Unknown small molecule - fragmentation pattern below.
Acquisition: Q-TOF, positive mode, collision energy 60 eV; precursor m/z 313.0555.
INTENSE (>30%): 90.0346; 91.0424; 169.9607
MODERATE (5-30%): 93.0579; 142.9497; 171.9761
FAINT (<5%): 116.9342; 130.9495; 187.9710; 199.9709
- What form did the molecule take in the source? [M+H]+
- Best-fit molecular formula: C13H17BrN2O2
- Any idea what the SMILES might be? COc1ncc(Br)cc1CN1CC2C(CO)C2C1
